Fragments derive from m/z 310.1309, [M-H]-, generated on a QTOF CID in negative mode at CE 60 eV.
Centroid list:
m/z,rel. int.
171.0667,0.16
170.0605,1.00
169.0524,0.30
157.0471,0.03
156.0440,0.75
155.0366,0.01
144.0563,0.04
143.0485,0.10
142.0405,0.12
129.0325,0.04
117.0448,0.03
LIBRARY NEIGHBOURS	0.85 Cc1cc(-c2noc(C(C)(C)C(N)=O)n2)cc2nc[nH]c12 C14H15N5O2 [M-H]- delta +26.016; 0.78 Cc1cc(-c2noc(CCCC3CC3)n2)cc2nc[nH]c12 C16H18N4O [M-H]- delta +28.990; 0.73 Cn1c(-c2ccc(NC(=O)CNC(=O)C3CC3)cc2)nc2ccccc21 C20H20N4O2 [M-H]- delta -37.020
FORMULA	C16H17N5O2
PRECURSOR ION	C16H16N5O2-
FRAGMENTS	169.0524 C9H5N4-
GROUPS	amide; benzene ring; imidazole
SMILES	Cc1cc(-c2noc(CC(=O)NCC3CC3)n2)cc2nc[nH]c12
